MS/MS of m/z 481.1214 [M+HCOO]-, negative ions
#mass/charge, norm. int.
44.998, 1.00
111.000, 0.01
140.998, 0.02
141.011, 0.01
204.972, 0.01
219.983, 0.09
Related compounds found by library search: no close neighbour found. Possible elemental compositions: C14H25FO14 (+0.8 ppm), C10H21ClF3N10O2P (+1.1 ppm), C15H29FO9S2 (-1.2 ppm), C21H25ClN2O4S (+1.9 ppm), C13H19F6N6O2P (+4.7 ppm); 139 CHNOPSFCl formulas within 5 ppm. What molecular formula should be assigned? C21H25ClN2O4S. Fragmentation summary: 219.983 C7H7ClNO3S-. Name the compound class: Benzene and substituted derivatives. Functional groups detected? amide, methoxy, sulfonamide, benzene ring, piperidine, aryl chloride. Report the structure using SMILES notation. COc1ccc(Cl)cc1S(=O)(=O)N1CCC(C(=O)NCCc2ccccc2)CC1. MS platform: Orbitrap ID-X. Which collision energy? 60% (normalized).
